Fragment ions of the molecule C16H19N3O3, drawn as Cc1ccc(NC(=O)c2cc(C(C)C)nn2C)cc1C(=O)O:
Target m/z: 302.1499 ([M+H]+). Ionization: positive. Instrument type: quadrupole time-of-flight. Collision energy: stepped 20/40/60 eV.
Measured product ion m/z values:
'77.0388' '0.071' = C6H5+; '83.0606' '0.234' = C4H7N2+; '104.0502' '0.080' = C7H6N+
'109.0404' '0.168' = C5H5N2O+; '125.1082' '0.114' = C7H13N2+; '132.0452' '0.119' = C8H6NO+
'150.0558' '0.048' = C8H8NO2+; '151.0874' '0.298' = C8H11N2O+; '214.0984' '0.037' = C12H12N3O+
'242.0929' '0.113' = C13H12N3O2+; '284.1398' '0.372' = C16H18N3O2+; '302.1508' '1.000' = C16H20N3O3+
CCS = 179.2
